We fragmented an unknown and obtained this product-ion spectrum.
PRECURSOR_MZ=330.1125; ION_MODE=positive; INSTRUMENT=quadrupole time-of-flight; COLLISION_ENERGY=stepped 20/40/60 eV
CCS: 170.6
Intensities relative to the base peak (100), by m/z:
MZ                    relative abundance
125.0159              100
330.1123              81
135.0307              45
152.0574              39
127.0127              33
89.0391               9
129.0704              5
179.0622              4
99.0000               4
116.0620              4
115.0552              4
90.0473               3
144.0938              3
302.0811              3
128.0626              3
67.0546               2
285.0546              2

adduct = [M+H]+
formula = C16H16ClN5O
smiles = O=c1nc(NCC2(c3cccc(Cl)c3)CCC2)[nH]c2[nH]ncc12
